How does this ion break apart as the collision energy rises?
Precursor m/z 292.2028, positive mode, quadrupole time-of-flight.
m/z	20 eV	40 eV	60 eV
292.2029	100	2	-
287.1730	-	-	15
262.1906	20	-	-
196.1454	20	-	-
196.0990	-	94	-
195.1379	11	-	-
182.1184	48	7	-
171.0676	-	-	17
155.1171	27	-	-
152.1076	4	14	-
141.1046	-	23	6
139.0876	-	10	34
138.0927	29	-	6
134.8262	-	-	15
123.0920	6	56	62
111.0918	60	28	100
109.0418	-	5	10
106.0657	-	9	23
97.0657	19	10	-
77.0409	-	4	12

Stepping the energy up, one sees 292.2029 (C16H26N3O2+) lose its lead to 111.0918 (C6H11N2+).
adduct: [M+H]+
formula: C16H25N3O2
smiles: Cc1nn(C)c(C)c1C1OCCC1NCC1=CCCOC1
